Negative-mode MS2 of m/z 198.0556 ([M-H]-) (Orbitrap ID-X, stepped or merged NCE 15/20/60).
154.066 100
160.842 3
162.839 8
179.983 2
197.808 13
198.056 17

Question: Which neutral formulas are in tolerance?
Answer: C7H10ClN5 (+2.0 ppm), C12H9NO2 (-2.3 ppm), C4H11ClFN5O (-3.7 ppm), C7H9F4NO (+4.3 ppm)
Question: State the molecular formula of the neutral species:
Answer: C12H9NO2
Question: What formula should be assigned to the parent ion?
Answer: C12H8NO2-
Question: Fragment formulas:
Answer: 154.066 C11H8N-
Question: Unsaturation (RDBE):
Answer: 9
Question: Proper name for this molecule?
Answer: 3-Phenylisonicotinic acid
Question: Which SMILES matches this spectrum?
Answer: O=C(O)c1ccncc1-c1ccccc1
